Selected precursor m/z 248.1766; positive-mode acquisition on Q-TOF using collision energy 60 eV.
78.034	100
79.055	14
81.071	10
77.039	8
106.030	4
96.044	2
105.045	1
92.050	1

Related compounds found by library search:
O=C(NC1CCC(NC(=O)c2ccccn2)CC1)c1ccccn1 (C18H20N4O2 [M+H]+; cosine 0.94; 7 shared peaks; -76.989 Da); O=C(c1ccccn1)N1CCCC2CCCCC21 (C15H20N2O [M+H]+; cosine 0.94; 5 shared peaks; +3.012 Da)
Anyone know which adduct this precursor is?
[M+H]+
Which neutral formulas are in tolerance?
C11H22FN3O2 (-1.1 ppm), C12H26NO2P (-3.2 ppm), C14H21N3O (+3.5 ppm), C13H26ClNO (-3.9 ppm), C7H18FN9 (+9.7 ppm)
Molecular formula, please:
C14H21N3O
Peak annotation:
106.030 C6H4NO+, 81.071 C6H9+, 79.055 C6H7+, 78.034 C5H4N+, 77.039 C6H5+
Structural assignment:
CN(C)C1(CNC(=O)c2ccccn2)CCCC1
